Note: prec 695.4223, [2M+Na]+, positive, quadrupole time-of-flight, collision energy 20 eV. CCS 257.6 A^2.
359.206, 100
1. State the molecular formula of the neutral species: C17H28N4O3
2. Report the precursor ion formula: C34H56N8NaO6+
3. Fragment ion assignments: 359.206 C17H28N4NaO3+
